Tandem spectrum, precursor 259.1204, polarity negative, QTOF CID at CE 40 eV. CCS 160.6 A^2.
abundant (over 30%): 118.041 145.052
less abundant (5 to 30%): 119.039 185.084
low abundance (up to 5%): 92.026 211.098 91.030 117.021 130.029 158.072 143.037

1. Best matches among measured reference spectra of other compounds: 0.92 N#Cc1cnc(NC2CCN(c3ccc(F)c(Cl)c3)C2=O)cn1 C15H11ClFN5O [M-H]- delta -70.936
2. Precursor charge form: [M-H]-
3. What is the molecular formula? C13H16N4O2
4. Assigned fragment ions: 185.084 C10H9N4-, 145.052 C7H5N4-, 118.041 C6H4N3-
5. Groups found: alcohol, nitrile
6. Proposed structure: N#Cc1cnc(NC2CC(O)C23CCOCC3)cn1
7. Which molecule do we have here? 5-{[(1R,3R)-3-hydroxy-7-oxaspiro[3.5]nonan-1-yl]amino}pyrazine-2-carbonitrile
